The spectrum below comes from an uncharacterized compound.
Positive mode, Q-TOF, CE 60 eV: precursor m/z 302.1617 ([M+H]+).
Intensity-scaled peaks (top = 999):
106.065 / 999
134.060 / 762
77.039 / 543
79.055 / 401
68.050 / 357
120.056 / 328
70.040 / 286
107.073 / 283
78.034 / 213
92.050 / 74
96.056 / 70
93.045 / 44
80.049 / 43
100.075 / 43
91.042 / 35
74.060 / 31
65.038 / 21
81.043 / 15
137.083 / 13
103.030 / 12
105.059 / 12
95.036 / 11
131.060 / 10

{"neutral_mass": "301.1539", "precursor_ion": "C15H20N5O2+", "fragments": "134.060 C8H8NO+; 106.065 C7H8N+; 77.039 C6H5+", "formula": "C15H19N5O2", "rdbe": "9", "groups": "amide, methoxy, pyridine, pyrrolidine", "name": "1-[(2S,4R)-4-methoxy-2-(1H-1,2,4-triazol-5-yl)pyrrolidin-1-yl]-2-(6-methylpyridin-3-yl)ethan-1-one", "smiles": "c1(C)ccc(CC(=O)N2CC(OC)CC2c2ncn[nH]2)cn1"}
